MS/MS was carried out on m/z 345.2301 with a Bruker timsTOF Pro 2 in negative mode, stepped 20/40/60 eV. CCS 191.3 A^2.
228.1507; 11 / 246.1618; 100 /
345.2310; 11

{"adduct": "[M-H]-", "candidate_formulas": "C19H30N4O2 (+1.4 ppm), C14H30F4N4O (+5.2 ppm), C17H29F3N4 (+8.5 ppm); 17 CHNOPSFCl formulas within 10 ppm", "formula": "C19H30N4O2", "smiles": "CC(C)CNC(=O)NC(=O)CNc1ccccc1N1CCCCCC1", "name": "1-(2-{[2-(azepan-1-yl)phenyl]amino}acetyl)-3-(2-methylpropyl)urea"}
